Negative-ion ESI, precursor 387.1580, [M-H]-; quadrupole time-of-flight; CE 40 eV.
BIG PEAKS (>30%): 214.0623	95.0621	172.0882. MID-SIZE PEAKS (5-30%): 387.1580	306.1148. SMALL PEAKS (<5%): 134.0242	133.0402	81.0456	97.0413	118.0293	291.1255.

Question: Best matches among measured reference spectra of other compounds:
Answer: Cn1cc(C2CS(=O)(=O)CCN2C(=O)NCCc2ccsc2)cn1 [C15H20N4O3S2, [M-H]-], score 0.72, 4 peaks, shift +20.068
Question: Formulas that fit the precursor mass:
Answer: C17H31ClF2O3S (+0.6 ppm), C21H20N6O2 (+1.3 ppm), C17H29Cl2F3N2 (-1.8 ppm), C13H30ClN4O5P (+2.7 ppm), C15H33ClN2O3S2 (+8.2 ppm); 109 CHNOPSFCl formulas within 10 ppm
Question: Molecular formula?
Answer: C21H20N6O2
Question: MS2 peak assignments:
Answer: 306.1148 C17H14N4O2-, 214.0623 C11H8N3O2-, 172.0882 C10H10N3-, 134.0242 C7H4NO2-, 95.0621 C5H7N2-
Question: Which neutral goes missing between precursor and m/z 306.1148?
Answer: C4H5N2
Question: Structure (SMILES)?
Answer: Cc1cc(C)n(-c2ccc(C(=O)Nc3ccc(Oc4cc(C)[nH]n4)cc3)cn2)n1
